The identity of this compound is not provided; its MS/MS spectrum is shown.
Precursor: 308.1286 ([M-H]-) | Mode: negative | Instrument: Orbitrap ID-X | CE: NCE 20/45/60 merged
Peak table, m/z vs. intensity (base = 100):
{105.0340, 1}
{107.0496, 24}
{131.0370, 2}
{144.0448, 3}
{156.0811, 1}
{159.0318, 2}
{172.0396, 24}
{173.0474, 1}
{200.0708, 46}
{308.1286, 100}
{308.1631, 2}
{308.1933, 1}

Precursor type [M-H]-; M(neutral) = 308.1286 + 1.0073 = 309.1359 Da.
Exam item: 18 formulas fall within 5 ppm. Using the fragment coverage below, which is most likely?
C9H17F2N7O3 -0.7 ppm, 98%
C14H20ClN5O +0.8 ppm, 74%
C13H20N5O2P +1.3 ppm, 100%
C19H19NO3 -2.0 ppm, 100%
C12H16FN7O2 +3.0 ppm, 100%
Rather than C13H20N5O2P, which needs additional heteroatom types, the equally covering C19H19NO3 is selected (-2.0 ppm, RDBE 11).
Product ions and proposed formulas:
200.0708 C12H10NO2-, loss of C7H8O
172.0396 C10H6NO2-, loss of C9H12O
107.0496 C7H7O-, loss of C12H11NO2
Structure: O=c1c(CCCOCc2ccccc2)c(O)[nH]c2ccccc12 (C19H19NO3).
